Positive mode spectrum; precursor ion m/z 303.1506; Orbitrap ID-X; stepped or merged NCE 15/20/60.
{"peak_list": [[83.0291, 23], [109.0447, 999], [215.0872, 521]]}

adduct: [M+H]+
formula: C17H19FN2O2
precursor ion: C17H20FN2O2+
diagnostic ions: 109.0447 = fluorobenzyl
class: Organic acids and derivatives > Carboxylic acids and derivatives > Amino acids, peptides, and analogues
name: Safinamide
smiles: N(Cc1ccc(OCc2cccc(F)c2)cc1)C(C)C(N)=O
